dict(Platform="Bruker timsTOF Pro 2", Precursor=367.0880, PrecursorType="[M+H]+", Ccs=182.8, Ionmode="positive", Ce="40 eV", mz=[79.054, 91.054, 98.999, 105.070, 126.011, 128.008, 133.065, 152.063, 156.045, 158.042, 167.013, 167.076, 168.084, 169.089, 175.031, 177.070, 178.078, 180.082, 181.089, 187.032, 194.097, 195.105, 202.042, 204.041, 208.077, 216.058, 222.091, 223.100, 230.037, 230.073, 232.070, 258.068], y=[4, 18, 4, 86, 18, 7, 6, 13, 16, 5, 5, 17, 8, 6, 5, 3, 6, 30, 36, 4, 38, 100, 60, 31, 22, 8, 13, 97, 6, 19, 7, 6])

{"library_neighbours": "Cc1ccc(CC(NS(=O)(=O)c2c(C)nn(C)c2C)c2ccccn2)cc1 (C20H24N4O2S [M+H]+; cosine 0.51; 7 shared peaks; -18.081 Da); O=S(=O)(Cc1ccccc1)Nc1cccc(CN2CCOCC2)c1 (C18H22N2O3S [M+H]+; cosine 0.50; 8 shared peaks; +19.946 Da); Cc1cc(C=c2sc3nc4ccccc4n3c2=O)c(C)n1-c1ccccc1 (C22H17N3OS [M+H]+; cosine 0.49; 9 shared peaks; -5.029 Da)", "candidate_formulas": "C17H19ClN2O3S (+0.6 ppm), C13H22Cl2F2O5 (-1.4 ppm), C18H20ClO4P (+5.3 ppm), C17H22Cl2F2S (+5.4 ppm), C10H15F5N4O3S (+6.1 ppm); 154 CHNOPSFCl formulas within 10 ppm", "formula": "C17H19ClN2O3S", "precursor_ion": "C17H20ClN2O3S+", "fragments": "230.073 C14H13ClN+, 194.097 C14H12N+, 105.070 C8H9+", "diagnostic_ions": "91.054 = benzyl/tropylium", "smiles": "c1(CCC(=O)Nc2ccc(Cl)c(S(=O)(=O)N(C)C)c2)ccccc1"}
